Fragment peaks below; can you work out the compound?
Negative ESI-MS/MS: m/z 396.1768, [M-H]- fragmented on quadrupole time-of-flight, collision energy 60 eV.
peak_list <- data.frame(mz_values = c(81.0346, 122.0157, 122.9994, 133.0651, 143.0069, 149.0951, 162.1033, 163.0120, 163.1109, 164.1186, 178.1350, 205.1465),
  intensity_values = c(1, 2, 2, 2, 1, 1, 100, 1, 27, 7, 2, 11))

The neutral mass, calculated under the [M-H]- assumption, is 396.1768 + 1.0073 = 397.1841 Da.
83 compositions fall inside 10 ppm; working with C17H22F3N7O (+0.7 ppm; RDBE 9).
Reading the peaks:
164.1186 C9H14N3-, loss of C8H7F3N4O
162.1033 C9H12N3-, loss of C8H9F3N4O
Everything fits FC(F)(F)Cn1cc(NC(=O)N2CCn3c(C4CCCC4)nnc3C2C)cn1, a C17H22F3N7O molecule.
